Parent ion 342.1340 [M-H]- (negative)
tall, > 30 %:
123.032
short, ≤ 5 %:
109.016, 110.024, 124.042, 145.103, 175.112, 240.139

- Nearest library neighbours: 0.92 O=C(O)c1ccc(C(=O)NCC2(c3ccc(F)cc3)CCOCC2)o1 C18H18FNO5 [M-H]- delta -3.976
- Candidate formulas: C19H21NO5 (-2.0 ppm), C11H23ClFN5O4 (-2.9 ppm), C12H27ClN3O4P (-4.4 ppm), C9H19F6N5O2 (-8.8 ppm), C13H27FNO4PS (+8.8 ppm); 55 CHNOPSFCl formulas within 10 ppm
- Provide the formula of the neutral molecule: C19H21NO5
- Precursor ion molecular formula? C19H20NO5-
- What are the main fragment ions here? 145.103 C11H13-; 123.032 C6H5NO2-
- Precursor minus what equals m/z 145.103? C8H7NO5
- Double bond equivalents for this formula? 10
- functional_groups: carboxylic acid; amide; benzene ring; furan
- Connectivity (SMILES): Cc1ccccc1C1(CNC(=O)c2ccc(C(=O)O)o2)CCOCC1
- Instrument: Bruker timsTOF Pro 2
- Which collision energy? 40 eV
- Collision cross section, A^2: 200.4
